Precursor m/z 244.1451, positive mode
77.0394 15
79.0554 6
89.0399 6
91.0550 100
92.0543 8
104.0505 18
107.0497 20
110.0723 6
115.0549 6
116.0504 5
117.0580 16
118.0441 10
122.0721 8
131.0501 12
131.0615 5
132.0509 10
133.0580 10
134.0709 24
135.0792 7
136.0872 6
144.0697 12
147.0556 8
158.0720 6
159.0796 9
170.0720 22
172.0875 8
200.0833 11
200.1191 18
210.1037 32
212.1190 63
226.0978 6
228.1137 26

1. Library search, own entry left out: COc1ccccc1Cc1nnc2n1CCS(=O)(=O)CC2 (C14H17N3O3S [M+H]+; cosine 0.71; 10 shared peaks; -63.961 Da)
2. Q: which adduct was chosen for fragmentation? [M+H]+
3. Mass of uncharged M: 243.1372
4. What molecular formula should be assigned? C14H17N3O
5. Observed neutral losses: CH4O (methanol) to 212.1190
6. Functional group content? methoxy; benzene ring
7. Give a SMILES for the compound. COc1ccccc1Cc1nnc2n1CCCC2
8. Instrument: Bruker timsTOF Pro 2
9. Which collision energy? 60 eV
10. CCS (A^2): 154.5
